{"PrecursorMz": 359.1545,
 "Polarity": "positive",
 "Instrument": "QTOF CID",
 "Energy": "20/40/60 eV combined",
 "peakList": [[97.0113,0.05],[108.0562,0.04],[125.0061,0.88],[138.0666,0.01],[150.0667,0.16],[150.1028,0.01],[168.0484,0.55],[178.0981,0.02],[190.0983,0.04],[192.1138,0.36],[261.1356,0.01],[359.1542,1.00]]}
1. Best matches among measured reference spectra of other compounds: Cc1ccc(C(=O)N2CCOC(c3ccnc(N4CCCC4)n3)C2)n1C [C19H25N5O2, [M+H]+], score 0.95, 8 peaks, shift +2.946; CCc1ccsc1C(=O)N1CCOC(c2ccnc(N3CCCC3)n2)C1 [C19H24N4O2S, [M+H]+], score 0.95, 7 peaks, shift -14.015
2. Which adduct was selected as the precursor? [M+H]+
3. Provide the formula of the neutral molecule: C18H22N4O2S
4. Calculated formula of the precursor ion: C18H23N4O2S+
5. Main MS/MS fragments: 192.1138 C10H14N3O+, 190.0983 C10H12N3O+, 168.0484 C8H10NOS+, 150.0667 C7H8N3O+, 125.0061 C6H5OS+, 108.0562 C5H6N3+, 97.0113 C5H5S+
6. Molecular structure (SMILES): c1(N2CCCC2)nccc(C2CN(C(=O)c3sccc3C)CCO2)n1
